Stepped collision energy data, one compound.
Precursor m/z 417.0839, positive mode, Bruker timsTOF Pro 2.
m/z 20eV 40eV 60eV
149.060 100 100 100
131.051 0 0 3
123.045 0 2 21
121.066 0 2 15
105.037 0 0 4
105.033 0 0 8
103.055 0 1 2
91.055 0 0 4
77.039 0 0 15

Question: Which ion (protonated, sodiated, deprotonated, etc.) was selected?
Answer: [M+H]+
Question: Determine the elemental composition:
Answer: C18H16ClF3N2O4
Question: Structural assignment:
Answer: CN(Cc1ccc2c(c1)OCCO2)C(=O)Cn1cc(C(F)(F)F)cc(Cl)c1=O
